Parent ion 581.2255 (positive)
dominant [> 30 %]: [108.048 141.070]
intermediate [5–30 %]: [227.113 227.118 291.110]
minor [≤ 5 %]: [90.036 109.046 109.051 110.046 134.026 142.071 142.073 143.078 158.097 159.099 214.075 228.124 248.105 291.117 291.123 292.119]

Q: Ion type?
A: [2M+H]+
Q: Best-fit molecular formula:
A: C15H18N2O2S
Q: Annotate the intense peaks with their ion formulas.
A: 227.118 C14H15N2O+; 141.070 C11H9+; 108.048 C3H10NOS+; 90.036 C3H8NS+
Q: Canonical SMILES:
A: CS(=O)CCNC(=O)NCc1ccc2ccccc2c1
Q: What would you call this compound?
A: 3-(2-methanesulfinylethyl)-1-[(naphthalen-2-yl)methyl]urea
Q: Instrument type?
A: Bruker timsTOF Pro 2
Q: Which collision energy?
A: 40 eV
Q: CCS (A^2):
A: 232.3
